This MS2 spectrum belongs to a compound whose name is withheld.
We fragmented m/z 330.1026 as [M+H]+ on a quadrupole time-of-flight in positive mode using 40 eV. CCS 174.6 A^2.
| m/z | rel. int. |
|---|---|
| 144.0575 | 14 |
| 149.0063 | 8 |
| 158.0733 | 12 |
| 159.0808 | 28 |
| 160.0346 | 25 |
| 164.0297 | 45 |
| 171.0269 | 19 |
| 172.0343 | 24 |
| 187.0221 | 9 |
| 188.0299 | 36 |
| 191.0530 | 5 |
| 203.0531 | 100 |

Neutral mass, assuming [M+H]+: 330.1026 - 1.0073 = 329.0953 Da.
Taking C15H15N5O2S from the 64 candidates at 10 ppm (+2.1 ppm error, RDBE 11).
Explained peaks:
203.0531 C12H11OS+, loss of C3H5N5O
191.0530 C11H11OS+, loss of C4H5N5O
187.0221 C11H7OS+, loss of C4H9N5O
172.0343 C11H8S+, loss of C4H8N5O2
171.0269 C11H7S+, loss of C4H9N5O2
160.0346 C10H8S+, loss of C5H8N5O2
Solution: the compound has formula C15H15N5O2S and SMILES COc1ccc(-c2csc(CNC(=O)Cn3cnnn3)c2)cc1.
